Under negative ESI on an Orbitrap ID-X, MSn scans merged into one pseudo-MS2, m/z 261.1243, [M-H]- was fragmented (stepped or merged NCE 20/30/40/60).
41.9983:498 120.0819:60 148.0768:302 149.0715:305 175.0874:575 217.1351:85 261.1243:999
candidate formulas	C14H18N2O3 (-0.6 ppm), C9H19ClN6O (+2.6 ppm), C7H18N8OS (-3.2 ppm), C8H19N6O2P (+3.3 ppm), C11H19FN2O4 (-5.0 ppm); 7 CHNOPSFCl formulas within 5 ppm
formula	C14H18N2O3
diagnostic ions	41.9983 = cyanate
groups	carboxylic acid, amide, pyridine
smiles	Cc1cc(C)nc(C(=O)NC2CC(CC(=O)O)C2)c1
